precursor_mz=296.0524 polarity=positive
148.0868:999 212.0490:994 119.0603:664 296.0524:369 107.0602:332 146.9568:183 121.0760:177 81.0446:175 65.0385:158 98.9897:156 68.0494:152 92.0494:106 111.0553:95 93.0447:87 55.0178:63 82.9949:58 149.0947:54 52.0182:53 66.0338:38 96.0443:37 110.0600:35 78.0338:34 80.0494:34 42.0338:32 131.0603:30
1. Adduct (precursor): [M+H]+
2. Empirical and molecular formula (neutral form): C12H13N3O2S2
3. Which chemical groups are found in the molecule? sulfonamide; pyrrolidine; thiophene
4. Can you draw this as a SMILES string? n1ccncc1C1CCN(S(=O)(=O)c2cccs2)C1
5. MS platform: Orbitrap ID-X, MSn scans merged into one pseudo-MS2
6. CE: NCE 20/30/40/60 merged
